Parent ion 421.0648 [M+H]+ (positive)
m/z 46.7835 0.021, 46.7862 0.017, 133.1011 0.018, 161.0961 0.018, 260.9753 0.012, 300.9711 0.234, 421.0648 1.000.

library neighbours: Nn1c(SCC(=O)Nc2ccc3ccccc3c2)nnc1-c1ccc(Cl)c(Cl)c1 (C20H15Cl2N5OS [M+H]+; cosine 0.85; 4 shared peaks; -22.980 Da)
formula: C19H18Cl2N4OS
smiles: Cc1cc(C)c(C(=O)CSc2nnc(-c3ccc(Cl)cc3Cl)n2N)c(C)c1
instrument: Orbitrap ID-X
collision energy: NCE 15%
